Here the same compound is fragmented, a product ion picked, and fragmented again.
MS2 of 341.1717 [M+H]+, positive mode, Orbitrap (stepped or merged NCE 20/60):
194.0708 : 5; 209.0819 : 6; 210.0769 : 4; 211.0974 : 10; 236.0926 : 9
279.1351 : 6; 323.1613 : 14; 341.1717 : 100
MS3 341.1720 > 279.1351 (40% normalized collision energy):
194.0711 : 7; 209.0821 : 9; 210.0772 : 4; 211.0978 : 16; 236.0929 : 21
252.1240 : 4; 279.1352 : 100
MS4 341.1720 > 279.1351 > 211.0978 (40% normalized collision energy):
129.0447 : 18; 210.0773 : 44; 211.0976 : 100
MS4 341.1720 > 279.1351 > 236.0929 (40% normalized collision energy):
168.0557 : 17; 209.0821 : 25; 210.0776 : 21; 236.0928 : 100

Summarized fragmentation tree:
C17H21N6O2+ -(C2H6O2)-> C15H15N6+ -(C2H5N)-> C13H10N5+
Question: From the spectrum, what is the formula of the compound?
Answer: C17H20N6O2
Question: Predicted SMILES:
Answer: OCCNc1nc(N2CCOCC2)c2cnn(-c3ccccc3)c2n1
